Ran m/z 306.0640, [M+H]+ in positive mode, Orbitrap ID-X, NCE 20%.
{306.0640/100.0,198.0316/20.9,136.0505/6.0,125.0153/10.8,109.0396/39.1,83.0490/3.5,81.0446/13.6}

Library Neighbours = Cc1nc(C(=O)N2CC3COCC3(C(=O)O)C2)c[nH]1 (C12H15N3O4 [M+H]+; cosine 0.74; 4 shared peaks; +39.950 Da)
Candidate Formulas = C14H12ClN3O3 (0.0 ppm), C13H4FN9 (-2.1 ppm), C12H8FN5O4 (+2.3 ppm), C8H13F2NO9 (+2.9 ppm), C10H13F2N5S2 (-4.3 ppm); 28 CHNOPSFCl formulas within 5 ppm
Formula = C14H12ClN3O3
Fragments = 198.0316 C9H9ClNO2+, 136.0505 C6H6N3O+, 125.0153 C7H6Cl+, 109.0396 C5H5N2O+, 81.0446 C4H5N2+
Groups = carboxylic acid; amide; benzene ring; aryl chloride
Smiles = O=C(O)CN(Cc1ccc(Cl)cc1)C(=O)c1ccnnc1
